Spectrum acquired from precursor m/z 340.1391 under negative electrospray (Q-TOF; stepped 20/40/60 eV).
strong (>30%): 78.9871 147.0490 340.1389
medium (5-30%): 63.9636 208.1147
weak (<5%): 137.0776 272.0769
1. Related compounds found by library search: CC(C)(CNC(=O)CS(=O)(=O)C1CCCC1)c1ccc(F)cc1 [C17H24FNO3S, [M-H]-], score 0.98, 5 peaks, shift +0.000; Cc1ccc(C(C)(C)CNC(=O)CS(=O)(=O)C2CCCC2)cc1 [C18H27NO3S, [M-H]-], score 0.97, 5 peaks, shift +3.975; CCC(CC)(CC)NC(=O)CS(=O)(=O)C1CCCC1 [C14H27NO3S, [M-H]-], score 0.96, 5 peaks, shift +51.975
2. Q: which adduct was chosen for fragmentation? [M-H]-
3. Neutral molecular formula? C17H24FNO3S
4. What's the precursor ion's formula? C17H23FNO3S-
5. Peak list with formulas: 272.0769 C12H15FNO3S-; 208.1147 C12H15FNO-; 147.0490 C6H11O2S-; 137.0776 C9H10F-; 78.9871 CH3O2S-; 63.9636 O2S-
6. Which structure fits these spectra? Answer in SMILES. C1CCCC1S(=O)(=O)CC(=O)NCC(C)(C)c1cccc(F)c1
